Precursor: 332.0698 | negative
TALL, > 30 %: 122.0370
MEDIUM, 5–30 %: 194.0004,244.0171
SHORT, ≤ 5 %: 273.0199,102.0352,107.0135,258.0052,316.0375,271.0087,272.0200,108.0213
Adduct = [M-H]-
Neutral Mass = 333.0768
Formula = C17H16ClNO4
Fragments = 258.0052 C14H7ClO3-; 194.0004 C9H5ClNO2-; 102.0352 C7H4N-
Smiles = COc1cc(OC)cc(C(=O)Nc2cc(Cl)cc3c2OCC3)c1
Instrument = Bruker timsTOF Pro 2
Collision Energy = 60 eV
Ccs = 183.7
